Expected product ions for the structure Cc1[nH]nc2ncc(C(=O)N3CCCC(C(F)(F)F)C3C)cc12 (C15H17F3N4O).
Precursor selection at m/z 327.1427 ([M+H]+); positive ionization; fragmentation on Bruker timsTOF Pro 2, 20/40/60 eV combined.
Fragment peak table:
below 5%: [77.0396,105.0466,160.0518,166.0845]
5-30%: [132.0567,134.0715]
above 30% of base peak: [162.0675,327.1449]
CCS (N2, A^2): 175.8
